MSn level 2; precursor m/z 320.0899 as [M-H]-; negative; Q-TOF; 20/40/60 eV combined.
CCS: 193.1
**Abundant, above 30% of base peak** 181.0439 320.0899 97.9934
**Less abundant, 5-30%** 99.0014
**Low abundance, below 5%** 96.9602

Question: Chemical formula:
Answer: C15H19N3OS2
Question: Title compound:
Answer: 2-(1H-imidazol-2-ylsulfanyl)-3-methyl-1-{4H,5H,6H,7H-thieno[3,2-c]pyridin-5-yl}butan-1-one
Question: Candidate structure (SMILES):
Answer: CC(C)C(Sc1ncc[nH]1)C(=O)N1CCc2sccc2C1
